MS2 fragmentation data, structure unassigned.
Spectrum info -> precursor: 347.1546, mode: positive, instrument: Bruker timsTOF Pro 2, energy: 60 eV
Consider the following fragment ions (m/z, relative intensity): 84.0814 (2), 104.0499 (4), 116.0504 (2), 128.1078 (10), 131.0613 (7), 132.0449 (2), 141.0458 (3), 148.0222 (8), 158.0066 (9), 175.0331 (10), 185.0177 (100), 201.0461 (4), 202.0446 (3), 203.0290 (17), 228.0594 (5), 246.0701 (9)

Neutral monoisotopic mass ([M+H]+): 347.1546 - 1.0073 = 346.1473 Da
Considering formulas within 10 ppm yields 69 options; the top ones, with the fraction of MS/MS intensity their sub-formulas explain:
C14H23FN4O3S -0.5 ppm, 30%
C11H21F3N4O5 +2.7 ppm, 73%
C17H22N4O2S +2.8 ppm, 80%
C9H26N6O4S2 +4.7 ppm, 25%
C14H20F2N4O4 +6.0 ppm, 22%
Since C17H22N4O2S explains more fragment intensity than any rival, it was chosen (+2.8 ppm, RDBE 9).
Fragment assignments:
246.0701 C12H12N3OS+, loss of C5H11NO
203.0290 C10H7N2OS+, loss of C7H16N2O
185.0177 C10H5N2S+, loss of C7H18N2O2
175.0331 C9H7N2S+, loss of C8H16N2O2
128.1078 C7H14NO+, loss of C10H9N3OS
Taken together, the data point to CC1CN(CCNC(=O)Nc2csnc2-c2ccccc2)CCO1 (C17H22N4O2S).
